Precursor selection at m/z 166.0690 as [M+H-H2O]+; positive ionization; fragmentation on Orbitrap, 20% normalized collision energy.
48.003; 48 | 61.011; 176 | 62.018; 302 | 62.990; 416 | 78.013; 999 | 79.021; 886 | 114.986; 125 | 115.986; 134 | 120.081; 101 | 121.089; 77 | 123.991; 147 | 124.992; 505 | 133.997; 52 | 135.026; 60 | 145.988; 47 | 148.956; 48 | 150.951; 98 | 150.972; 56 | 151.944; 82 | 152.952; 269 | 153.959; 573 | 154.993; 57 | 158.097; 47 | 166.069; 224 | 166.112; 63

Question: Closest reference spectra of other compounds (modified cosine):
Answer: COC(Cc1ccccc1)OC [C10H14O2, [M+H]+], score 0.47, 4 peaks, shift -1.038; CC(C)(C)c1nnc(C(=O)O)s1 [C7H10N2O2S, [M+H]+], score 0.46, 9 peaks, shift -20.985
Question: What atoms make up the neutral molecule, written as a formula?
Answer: C9H13NOS
Question: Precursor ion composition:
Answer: C9H12NS+
Question: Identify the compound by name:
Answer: Ulotaront
Question: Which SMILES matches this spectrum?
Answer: C(NC)C1OCCc2ccsc21
